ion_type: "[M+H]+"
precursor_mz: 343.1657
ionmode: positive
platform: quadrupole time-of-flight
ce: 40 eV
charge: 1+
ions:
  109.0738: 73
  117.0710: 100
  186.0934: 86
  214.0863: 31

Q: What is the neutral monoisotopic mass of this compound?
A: 342.1580
Q: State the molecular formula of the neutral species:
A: C19H22N2O4
Q: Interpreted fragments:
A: 214.0863 C13H12NO2+; 186.0934 C12H12NO+
Q: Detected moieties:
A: carboxylic acid; amide; benzene ring; piperidine
Q: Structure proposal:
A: O=C(O)C1CCCN(C(=O)CCCc2ncc(-c3ccccc3)o2)C1
